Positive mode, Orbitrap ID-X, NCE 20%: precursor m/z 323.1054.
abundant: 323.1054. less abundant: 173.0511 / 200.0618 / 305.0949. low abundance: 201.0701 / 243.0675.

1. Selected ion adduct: [M+H]+
2. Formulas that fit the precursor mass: C16H11FN6O (+0.9 ppm), C10H18F4N2O3S (+2.2 ppm), C13H12F2N6O2 (-2.7 ppm), C15H16ClFN4O (-4.8 ppm); 37 CHNOPSFCl formulas within 5 ppm
3. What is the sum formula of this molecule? C16H11FN6O
4. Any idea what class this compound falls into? Organoheterocyclic compounds > Diazanaphthalenes > Benzodiazines
5. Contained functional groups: amide; benzene ring; aryl fluoride
6. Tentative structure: n12cccc1c(NNC(=O)c1cnccn1)nc1cc(F)ccc12
